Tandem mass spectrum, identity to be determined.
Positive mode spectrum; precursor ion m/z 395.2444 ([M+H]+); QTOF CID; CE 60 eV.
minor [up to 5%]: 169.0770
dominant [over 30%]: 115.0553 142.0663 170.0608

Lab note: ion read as [M+H]+, so M = 395.2444 - 1.0073 = 394.2371 Da.
45 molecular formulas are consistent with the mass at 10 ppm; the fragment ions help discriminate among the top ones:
C23H30N4O2 +0.6 ppm, 100%
C16H30N10S -1.1 ppm, 100%
C21H29F3N4 +6.8 ppm, 100%
C19H26N10 +7.4 ppm, 100%
The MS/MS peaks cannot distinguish C23H30N4O2 from C19H26N10. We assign C23H30N4O2 (+0.6 ppm error, RDBE 11).
Can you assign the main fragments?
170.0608 C11H8NO+, loss of C12H23N3O
169.0770 C11H9N2+, loss of C12H22N2O2
142.0663 C10H8N+, loss of C13H23N3O2
Each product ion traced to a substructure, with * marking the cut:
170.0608 *C(=O)c1cccc2ccc(C)nc12
142.0663 *c1cccc2ccc(C)nc12
The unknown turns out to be N-cyclohexyl-2-[4-(2-methylquinoline-8-carbonyl)piperazin-1-yl]acetamide; its formula is C23H30N4O2 and its SMILES is Cc1ccc2cccc(C(=O)N3CCN(CC(=O)NC4CCCCC4)CC3)c2n1.
